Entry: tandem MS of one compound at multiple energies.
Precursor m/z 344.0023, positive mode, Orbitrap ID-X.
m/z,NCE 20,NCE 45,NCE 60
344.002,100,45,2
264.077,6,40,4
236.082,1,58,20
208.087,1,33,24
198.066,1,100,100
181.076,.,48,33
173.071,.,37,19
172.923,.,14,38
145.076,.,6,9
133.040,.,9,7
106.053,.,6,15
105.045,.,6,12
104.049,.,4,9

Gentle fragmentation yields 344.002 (C15H11BrN3O2+) as the main ion, while stronger fragmentation makes 198.066 (C11H8N3O+) the main ion.
How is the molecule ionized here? [M+H]+
Formula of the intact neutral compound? C15H10BrN3O2
Report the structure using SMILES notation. O=C(Nc1cnc(-c2ccccc2)nc1)c1ccc(Br)o1
